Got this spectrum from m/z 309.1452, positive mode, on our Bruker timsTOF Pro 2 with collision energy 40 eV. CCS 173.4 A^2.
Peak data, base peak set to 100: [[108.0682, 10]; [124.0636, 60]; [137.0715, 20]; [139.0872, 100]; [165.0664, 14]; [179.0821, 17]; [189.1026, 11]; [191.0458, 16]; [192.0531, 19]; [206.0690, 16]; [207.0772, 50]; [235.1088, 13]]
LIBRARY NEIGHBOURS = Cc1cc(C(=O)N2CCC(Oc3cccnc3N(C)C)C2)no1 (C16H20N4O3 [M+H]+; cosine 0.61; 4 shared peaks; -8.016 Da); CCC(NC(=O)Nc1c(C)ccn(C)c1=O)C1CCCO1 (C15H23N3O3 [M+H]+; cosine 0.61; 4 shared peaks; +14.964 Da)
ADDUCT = [M+H]+
CANDIDATE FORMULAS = C15H20N2O5 (+2.3 ppm), C15H29ClS2 (-6.5 ppm), C15H21ClN4O (-8.0 ppm); 31 CHNOPSFCl formulas within 10 ppm
FORMULA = C15H20N2O5
FRAGMENTS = 207.0772 C10H11N2O3+, 139.0872 C7H11N2O+, 137.0715 C7H9N2O+
SMILES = CCC(C(=O)Nc1ccc(OC)c(NC(C)=O)c1)C(=O)OC
